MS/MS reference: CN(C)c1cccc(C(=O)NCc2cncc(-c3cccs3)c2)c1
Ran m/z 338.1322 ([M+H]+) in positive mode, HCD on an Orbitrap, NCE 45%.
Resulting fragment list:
ProductMz	intensity	Annotation
148.0756	100.0	C9H10NO+
120.0807	35.8	C8H10N+
338.1328	22.0	C19H20N3OS+
174.0374	20.3	C10H8NS+
138.0913	19.8
164.0946	13.3	C9H12N2O+
122.0963	8.8	C8H12N+
163.0867	5.7	C9H11N2O+
107.0728	4.4	C7H9N+
320.1223	3.7	C19H18N3S+
189.0483	3.3	C10H9N2S+
121.0885	2.5	C8H11N+
135.0678	2.1	C8H9NO+
